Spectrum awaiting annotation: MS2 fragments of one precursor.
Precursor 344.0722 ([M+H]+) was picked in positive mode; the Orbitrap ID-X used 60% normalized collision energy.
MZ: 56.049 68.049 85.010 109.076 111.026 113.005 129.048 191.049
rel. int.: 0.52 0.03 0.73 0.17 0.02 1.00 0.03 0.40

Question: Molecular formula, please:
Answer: C13H17N3O4S2
Question: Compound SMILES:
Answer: O=C(O)CC(NS(=O)(=O)c1cn(CC)c(C)n1)c1ccsc1
